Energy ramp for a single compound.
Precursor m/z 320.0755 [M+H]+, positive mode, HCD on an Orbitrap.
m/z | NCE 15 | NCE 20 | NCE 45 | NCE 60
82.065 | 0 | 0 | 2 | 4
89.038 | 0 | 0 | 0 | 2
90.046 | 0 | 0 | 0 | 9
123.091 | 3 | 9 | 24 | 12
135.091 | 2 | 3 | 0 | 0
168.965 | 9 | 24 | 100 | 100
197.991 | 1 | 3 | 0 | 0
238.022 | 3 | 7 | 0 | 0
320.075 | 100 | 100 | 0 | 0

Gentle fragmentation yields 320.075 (C15H19BrN3+) as the main ion, while stronger fragmentation makes 168.965 (C7H6Br+) the main ion.
1. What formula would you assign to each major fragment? 168.965 C7H6Br+; 123.091 C7H11N2+
2. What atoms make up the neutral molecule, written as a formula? C15H18BrN3
3. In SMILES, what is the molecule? Cc1nccn1CC1CN(Cc2ccccc2Br)C1
